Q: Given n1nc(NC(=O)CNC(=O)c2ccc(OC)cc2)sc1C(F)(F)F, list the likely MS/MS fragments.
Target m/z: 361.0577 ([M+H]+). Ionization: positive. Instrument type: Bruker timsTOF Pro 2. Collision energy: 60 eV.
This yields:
77.0387 38
92.0258 14
107.0475 12
107.0503 22
135.0443 100
